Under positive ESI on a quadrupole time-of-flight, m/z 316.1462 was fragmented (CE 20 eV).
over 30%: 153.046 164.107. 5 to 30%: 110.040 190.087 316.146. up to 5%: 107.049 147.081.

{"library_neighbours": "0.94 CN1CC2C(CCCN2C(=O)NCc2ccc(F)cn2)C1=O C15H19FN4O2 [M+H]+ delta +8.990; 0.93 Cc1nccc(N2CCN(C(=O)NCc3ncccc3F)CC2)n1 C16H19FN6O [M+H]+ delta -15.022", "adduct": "[M+H]+", "formula": "C17H18FN3O2", "precursor_ion": "C17H19FN3O2+", "fragments": "164.107 C10H14NO+, 153.046 C7H6FN2O+, 110.040 C6H5FN+", "smiles": "CC1CN(C(=O)NCc2ccc(F)cn2)Cc2ccccc2O1"}
